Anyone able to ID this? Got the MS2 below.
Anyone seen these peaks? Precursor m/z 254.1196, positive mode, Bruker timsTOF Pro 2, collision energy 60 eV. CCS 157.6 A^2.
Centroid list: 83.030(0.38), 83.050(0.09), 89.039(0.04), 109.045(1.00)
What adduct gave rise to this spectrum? [M+H]+. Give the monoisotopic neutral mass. 253.1114. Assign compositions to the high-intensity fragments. 109.045 C7H6F+, 83.050 C5H7O+. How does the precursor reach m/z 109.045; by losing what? C6H11NO3. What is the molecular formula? C13H16FNO3. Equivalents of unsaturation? 6. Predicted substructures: amide, alcohol, benzene ring, aryl fluoride. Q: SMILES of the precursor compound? O=C(Cc1cccc(F)c1)NCC1(O)CCOC1.
